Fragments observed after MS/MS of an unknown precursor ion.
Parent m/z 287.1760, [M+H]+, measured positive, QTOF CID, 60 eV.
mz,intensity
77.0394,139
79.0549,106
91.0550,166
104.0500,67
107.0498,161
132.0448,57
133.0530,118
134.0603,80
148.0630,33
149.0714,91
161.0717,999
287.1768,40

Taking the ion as [M+H]+, the neutral mass is 287.1760 - 1.0073 = 286.1687 Da.
Candidate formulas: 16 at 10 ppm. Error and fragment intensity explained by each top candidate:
C8H24FN6O2P +1.7 ppm, 55%
C17H22N2O2 +2.1 ppm, 100%
C15H27O3P -3.7 ppm, 28%
C12H23ClN6 +5.1 ppm, 95%
C10H19FN8O +7.5 ppm, 48%
Formula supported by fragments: C17H22N2O2, +2.1 ppm, RDBE 8.
Fragment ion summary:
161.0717 C9H9N2O+, loss of C8H14O
149.0714 C8H9N2O+, loss of C9H14O
134.0603 C8H8NO+, loss of C9H15NO
133.0530 C8H7NO+, loss of C9H16NO
107.0498 C7H7O+, loss of C10H16N2O
104.0500 C7H6N+, loss of C10H17NO2
91.0550 C7H7+, loss of C10H16N2O2
79.0549 C6H7+, loss of C11H16N2O2
77.0394 C6H5+, loss of C11H18N2O2; phenyl
Pieces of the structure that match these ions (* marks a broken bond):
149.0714 *N(*)c1nc2cc(C)ccc2o1
134.0603 *c1nc2cc(C)ccc2o1
133.0530 *c1nc2cc(C)ccc2o1
The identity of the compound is Cc1ccc2oc(N3CCC4(CCOCC4)CC3)nc2c1, formula C17H22N2O2.
